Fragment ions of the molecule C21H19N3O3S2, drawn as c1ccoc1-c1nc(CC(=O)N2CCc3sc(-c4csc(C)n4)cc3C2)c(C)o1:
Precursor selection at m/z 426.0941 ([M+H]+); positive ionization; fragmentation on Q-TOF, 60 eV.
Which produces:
dominant (30-100%) at m/z 94.0292 / 135.0269 / 162.0556 / 178.9991 / 187.0457 / 208.0257.
intermediate (5-30%) at m/z 95.0133 / 134.0190 / 146.0191 / 190.0504 / 220.0256.
CCS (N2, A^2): 211.3
